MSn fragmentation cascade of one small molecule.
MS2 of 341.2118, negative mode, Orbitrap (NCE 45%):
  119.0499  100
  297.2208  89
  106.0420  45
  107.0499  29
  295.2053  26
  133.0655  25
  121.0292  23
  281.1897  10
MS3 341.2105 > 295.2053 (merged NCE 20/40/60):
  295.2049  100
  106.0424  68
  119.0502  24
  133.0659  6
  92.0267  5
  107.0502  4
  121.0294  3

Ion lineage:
C22H29O3- -(CH2O2)-> C21H27O-
{"adduct": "[M-H]-", "formula": "C22H30O3", "class": "Benzenoids > Benzene and substituted derivatives > Benzoic acids and derivatives", "name": "2-Hydroxy-6-pentadeca-8,11,14-trienylbenzoic acid", "smiles": "C=CCC=CCC=CCCCCCCCc1cccc(O)c1C(=O)O"}
